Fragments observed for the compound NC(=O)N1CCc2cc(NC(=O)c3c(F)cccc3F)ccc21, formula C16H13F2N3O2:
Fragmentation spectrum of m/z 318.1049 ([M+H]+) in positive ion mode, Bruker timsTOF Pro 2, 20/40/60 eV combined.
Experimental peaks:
BEGIN PEAKS
106.065   3;
113.020   14;
118.065   7;
131.061   3;
133.077   25;
134.060   5;
136.076   4;
141.015   100;
257.088   2;
273.084   30;
275.099   28;
318.105   67
END PEAKS
